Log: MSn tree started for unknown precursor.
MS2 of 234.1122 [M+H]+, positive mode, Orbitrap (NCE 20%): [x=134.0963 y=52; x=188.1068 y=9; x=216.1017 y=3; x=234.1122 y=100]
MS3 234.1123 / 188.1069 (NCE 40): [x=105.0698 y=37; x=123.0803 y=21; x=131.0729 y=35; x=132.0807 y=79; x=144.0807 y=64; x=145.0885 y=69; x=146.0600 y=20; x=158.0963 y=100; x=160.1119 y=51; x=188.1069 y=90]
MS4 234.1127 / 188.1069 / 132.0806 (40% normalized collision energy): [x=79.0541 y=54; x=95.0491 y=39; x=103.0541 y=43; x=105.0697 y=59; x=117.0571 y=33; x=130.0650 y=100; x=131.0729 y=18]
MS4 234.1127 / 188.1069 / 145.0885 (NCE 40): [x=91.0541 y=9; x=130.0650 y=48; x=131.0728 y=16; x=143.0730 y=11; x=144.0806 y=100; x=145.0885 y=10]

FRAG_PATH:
C13H16NO3+, minus CH2O2 gives C12H14NO+, minus C3H4O gives C9H10N+
C13H16NO3+, minus CH2O2 gives C12H14NO+, minus C2H3O gives C10H11N+
1. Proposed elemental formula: C13H15NO3
2. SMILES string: C(=O)(O)C1CC(=O)N(c2ccc(C)c(C)c2)C1
